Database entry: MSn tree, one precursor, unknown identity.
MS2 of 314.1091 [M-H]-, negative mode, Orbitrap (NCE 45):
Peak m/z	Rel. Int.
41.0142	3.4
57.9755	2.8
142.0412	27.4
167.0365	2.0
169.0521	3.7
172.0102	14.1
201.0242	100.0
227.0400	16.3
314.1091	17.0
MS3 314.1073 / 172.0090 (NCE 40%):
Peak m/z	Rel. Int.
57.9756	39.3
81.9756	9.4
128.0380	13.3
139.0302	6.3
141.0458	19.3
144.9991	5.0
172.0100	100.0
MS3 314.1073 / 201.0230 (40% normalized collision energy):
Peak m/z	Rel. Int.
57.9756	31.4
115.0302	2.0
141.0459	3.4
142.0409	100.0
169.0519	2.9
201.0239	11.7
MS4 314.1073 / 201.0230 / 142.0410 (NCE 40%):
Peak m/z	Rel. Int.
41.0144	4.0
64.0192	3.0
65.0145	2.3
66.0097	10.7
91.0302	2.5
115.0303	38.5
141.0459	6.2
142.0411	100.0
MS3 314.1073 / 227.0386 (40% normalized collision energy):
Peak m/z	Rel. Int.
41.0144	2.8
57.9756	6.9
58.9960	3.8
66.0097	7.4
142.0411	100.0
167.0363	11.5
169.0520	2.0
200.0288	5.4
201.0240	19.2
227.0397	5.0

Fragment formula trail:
C15H16N5OS-, minus C6H11NO gives C9H5N4S-, minus CHNS gives C8H4N3-
C15H16N5OS-, minus C4H9NO gives C11H7N4S-
formula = C15H17N5OS
smiles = c1ccc2c(c1)[nH]c1nc(SCCN3CCOCC3)nnc12
name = 3-[(2-morpholin-4-ylethyl)thio]-5H-[1,2,4]triazino[5,6-b]indole
